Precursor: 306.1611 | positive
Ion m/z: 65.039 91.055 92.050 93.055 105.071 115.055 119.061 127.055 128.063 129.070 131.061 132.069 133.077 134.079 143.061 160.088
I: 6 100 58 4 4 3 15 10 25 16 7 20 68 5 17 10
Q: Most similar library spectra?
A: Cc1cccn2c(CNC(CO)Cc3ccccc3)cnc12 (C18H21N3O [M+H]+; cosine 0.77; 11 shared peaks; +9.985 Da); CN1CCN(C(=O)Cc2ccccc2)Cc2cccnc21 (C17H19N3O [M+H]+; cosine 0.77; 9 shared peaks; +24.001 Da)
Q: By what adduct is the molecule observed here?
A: [M+H]+
Q: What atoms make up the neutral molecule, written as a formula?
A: C19H19N3O
Q: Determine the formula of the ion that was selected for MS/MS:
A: C19H20N3O+
Q: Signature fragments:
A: 91.055 = benzyl/tropylium
Q: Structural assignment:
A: O=C(CCCc1ccccc1)Nc1ccccc1-n1cccn1
Q: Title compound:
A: 4-phenyl-N-[2-(1H-pyrazol-1-yl)phenyl]butanamide
Q: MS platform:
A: Bruker timsTOF Pro 2
Q: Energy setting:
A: 60 eV
Q: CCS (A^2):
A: 169.2
